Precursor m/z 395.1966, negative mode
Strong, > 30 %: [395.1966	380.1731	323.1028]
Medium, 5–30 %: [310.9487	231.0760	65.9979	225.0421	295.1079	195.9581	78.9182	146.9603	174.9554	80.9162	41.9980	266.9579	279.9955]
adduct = [M-H]-
formula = C23H28N2O4
groups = amide, lactam, methoxy, benzene ring
smiles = CCCCOc1ccc(C(=O)Nc2ccc(OC)c(N3CCCCC3=O)c2)cc1
instrument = Orbitrap ID-X
collision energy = merged NCE 20/45/60
